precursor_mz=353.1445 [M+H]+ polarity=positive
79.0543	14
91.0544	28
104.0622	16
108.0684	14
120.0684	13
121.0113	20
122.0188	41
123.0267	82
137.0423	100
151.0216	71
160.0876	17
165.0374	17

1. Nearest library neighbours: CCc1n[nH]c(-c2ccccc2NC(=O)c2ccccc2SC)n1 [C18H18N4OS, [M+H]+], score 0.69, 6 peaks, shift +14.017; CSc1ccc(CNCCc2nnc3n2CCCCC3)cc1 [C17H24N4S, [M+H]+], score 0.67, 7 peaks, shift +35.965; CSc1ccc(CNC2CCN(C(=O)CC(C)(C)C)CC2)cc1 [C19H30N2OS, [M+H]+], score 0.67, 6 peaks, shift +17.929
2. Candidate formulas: C16H27ClFO3P (+0.5 ppm), C19H20N4OS (+4.1 ppm), C12H23F3O8 (+7.7 ppm); 76 CHNOPSFCl formulas within 10 ppm
3. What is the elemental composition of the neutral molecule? C19H20N4OS
4. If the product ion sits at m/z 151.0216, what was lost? C11H14N4
5. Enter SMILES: c1cc(NC(=O)c2cc(SC)ccc2C)cnc1-n1nc(C)cc1C
6. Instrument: Bruker timsTOF Pro 2
7. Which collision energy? 60 eV
8. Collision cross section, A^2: 195.9
